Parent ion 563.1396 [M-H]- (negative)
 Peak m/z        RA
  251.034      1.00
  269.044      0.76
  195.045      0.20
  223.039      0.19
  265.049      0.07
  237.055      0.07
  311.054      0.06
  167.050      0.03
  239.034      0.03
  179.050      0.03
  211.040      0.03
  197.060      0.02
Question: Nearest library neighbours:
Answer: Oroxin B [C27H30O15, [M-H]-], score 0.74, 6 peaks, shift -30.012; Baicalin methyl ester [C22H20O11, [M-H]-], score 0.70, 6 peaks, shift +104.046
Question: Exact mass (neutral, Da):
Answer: 564.1479
Question: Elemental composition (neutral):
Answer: C26H28O14
Question: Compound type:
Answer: Benzenoids > Anthracenes > Anthraquinones
Question: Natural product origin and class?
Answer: Polyketides > Polycyclic aromatic polyketides > Anthraquinones and anthrones
Question: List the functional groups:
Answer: ketone; phenol; alcohol; glycoside; benzene ring
Question: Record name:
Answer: Lucidin-3-O-primveroside
Question: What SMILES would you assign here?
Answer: C(O)c1c(OC2OC(COC3OCC(O)C(O)C3O)C(O)C(O)C2O)cc2c(c1O)C(=O)c1ccccc1C2=O
Question: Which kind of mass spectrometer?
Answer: Orbitrap ID-X, MSn scans merged into one pseudo-MS2
Question: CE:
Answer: merged NCE 15/20/40/60
